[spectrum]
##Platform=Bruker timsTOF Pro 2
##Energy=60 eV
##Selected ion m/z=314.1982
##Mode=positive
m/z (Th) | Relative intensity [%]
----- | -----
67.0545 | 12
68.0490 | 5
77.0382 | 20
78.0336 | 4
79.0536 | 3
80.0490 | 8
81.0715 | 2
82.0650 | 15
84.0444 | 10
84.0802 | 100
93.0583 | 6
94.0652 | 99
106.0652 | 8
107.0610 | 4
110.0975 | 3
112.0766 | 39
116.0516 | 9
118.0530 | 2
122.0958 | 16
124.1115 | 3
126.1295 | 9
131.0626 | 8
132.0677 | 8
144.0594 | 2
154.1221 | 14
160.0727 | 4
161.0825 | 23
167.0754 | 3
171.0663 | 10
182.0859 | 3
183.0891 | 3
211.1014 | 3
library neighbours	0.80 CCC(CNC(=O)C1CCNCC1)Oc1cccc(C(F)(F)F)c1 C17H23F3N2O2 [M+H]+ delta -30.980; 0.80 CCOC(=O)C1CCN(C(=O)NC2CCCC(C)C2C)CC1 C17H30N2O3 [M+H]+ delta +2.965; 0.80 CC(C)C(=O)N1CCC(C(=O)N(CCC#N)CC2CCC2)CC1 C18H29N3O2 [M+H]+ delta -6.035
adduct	[M+H]+
neutral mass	313.1903
formula	C17H23N5O
smiles	CC(C)N1CCC(C(=O)Nc2cc(-c3ccncc3)n[nH]2)CC1
